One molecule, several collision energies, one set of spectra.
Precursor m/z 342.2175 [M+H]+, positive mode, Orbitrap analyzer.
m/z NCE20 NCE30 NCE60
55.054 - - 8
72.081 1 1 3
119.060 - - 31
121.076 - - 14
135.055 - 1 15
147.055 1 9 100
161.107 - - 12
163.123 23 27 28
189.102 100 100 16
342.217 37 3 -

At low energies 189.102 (C11H13N2O+) dominates the spectrum; 147.055 (C8H7N2O+) does so at high energies.
FRAGMENTS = 189.102 C11H13N2O+; 163.123 C10H15N2+; 161.107 C10H13N2+; 147.055 C8H7N2O+; 135.055 C7H7N2O+; 121.076 C7H9N2+; 119.060 C7H7N2+
FORMULA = C20H27N3O2
SMILES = C(=O)(Nc1ccccc1N1CCCC1)NC1C2CCOC2C12CCC2
